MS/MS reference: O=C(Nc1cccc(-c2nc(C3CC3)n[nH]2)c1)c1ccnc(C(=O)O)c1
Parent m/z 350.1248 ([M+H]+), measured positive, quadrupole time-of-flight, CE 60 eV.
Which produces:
78.034: 100 C5H4N+,
79.041: 65 C5H5N+,
80.049: 32 C5H6N+,
96.044: 15 C5H6NO+,
106.029: 47 C6H4NO+,
145.040: 31,
173.095: 17,
227.093: 45 C12H11N4O+
Collision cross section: 178.5
